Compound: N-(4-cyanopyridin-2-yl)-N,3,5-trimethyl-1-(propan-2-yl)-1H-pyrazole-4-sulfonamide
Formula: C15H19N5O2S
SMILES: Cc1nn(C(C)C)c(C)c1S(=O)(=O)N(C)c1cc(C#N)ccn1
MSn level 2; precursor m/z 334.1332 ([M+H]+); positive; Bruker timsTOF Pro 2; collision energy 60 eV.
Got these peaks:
-----
159.023:100,
95.061:99,
96.068:94,
103.030:45,
134.073:36,
132.057:34,
105.045:29,
111.056:24,
123.092:14,
119.048:11,
104.038:11,
81.045:9,
141.013:8,
65.039:6,
123.066:5,
92.038:4,
161.018:4,
76.018:4,
107.061:3,
161.023:3
-----
CCS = 180.5
